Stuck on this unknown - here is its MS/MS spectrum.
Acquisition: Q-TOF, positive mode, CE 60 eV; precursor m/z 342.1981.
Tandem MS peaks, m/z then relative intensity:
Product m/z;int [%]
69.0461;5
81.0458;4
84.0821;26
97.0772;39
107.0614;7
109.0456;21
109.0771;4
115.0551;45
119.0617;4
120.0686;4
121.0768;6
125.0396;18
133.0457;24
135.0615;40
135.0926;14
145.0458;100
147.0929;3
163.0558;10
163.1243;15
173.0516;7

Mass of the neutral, [M+H]+ basis: 342.1981 - 1.0073 = 341.1908 Da
Of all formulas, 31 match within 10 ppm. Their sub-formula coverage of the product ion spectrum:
C20H24FN3O +1.4 ppm, 77%
C17H25F2N3O2 -1.9 ppm, 45%
C13H21F2N9 +5.9 ppm, 73%
C17H28FN3OS -8.5 ppm, 45%
The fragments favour C20H24FN3O (+1.4 ppm; RDBE 10).
Product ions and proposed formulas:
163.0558 C10H8FO+, loss of C10H17N3
145.0458 C10H6F+, loss of C10H19N3O
135.0615 C9H8F+, loss of C11H17N3O
133.0457 C9H6F+, loss of C11H19N3O
120.0686 C7H8N2+, loss of C13H17FNO
109.0456 C7H6F+, loss of C13H19N3O; fluorobenzyl
97.0772 C5H9N2+, loss of C15H16FNO
84.0821 C5H10N+, loss of C15H15FN2O; tetrahydropyridinium (piperidine type)
69.0461 C3H5N2+, loss of C17H20FNO
Substructure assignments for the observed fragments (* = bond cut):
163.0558 *C(=O)C1CC1c1ccc(F)cc1
135.0615 *C1CC1c1ccc(F)cc1
133.0457 *C1CC1c1ccc(F)cc1
120.0686 *CC(*)c1nccn1CC
Output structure CCn1ccnc1C1CCCCN1C(=O)C1CC1c1ccc(F)cc1, formula C20H24FN3O.
Mirror-image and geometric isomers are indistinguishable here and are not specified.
